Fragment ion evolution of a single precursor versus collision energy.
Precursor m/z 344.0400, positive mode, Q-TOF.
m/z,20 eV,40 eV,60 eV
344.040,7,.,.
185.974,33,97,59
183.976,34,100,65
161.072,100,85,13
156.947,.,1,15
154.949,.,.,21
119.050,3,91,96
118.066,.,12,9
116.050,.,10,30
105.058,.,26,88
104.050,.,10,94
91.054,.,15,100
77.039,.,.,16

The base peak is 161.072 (C9H9N2O+) when the collision energy is low and 91.054 (C7H7+) when it is high.
Q: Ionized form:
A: [M+H]+
Q: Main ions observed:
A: 183.976 C7H7BrN+, 161.072 C9H9N2O+, 154.949 C6H4Br+, 105.058 C7H7N+, 104.050 C7H6N+, 91.054 C7H7+, 77.039 C6H5+
Q: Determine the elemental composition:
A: C16H14BrN3O
Q: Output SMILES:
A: Cc1ccccc1-c1nnc(CNc2ccc(Br)cc2)o1
Q: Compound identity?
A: 4-bromo-N-{[5-(2-methylphenyl)-1,3,4-oxadiazol-2-yl]methyl}aniline
